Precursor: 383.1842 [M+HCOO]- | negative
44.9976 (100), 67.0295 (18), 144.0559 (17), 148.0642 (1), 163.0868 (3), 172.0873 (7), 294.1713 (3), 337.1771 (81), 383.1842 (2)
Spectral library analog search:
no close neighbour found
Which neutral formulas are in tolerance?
C18H22N6O (+1.4 ppm), C10H23F5N6O (+1.9 ppm), C17H35ClS2 (-2.6 ppm), C18H30N2S2 (+2.8 ppm), C16H27N4O2P (-3.4 ppm); 19 CHNOPSFCl formulas within 5 ppm
What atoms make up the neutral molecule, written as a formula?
C18H22N6O
Major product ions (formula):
337.1771 C18H21N6O-; 163.0868 C9H11N2O-; 144.0559 C8H6N3-; 67.0295 C3H3N2-
Which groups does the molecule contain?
amide; pyridine; imidazole; pyrazole
Please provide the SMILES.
Cc1nn(C)c(C)c1CCC(=O)NCc1ccc(-n2ccnc2)nc1
Which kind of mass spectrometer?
Orbitrap ID-X, MSn scans merged into one pseudo-MS2
Which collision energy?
stepped or merged NCE 15/20/40/60
